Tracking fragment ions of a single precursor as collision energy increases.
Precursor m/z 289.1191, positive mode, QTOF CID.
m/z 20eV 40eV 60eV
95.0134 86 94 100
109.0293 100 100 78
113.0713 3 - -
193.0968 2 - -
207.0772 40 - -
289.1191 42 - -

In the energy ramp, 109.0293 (C6H5O2+) starts as the base peak and 95.0134 (C5H3O2+) ends as it.
{"adduct": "[M+H]+", "fragments": "207.0772 C10H11N2O3+, 109.0293 C6H5O2+, 95.0134 C5H3O2+", "formula": "C15H16N2O4", "smiles": "Cc1ccc(C(=O)N2CCN(C(=O)c3ccoc3)CC2)o1"}
